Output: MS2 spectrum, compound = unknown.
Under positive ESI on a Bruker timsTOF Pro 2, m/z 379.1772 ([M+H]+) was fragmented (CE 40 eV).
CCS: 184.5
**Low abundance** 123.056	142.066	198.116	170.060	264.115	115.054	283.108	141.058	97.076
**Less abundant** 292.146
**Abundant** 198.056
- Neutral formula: C21H22N4O3
- What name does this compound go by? 2-(1-ethyl-1H-pyrazol-4-yl)-4-[4-(pyridin-3-yloxy)benzoyl]morpholine
- Proposed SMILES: CCn1cc(C2CN(C(=O)c3ccc(Oc4cccnc4)cc3)CCO2)cn1
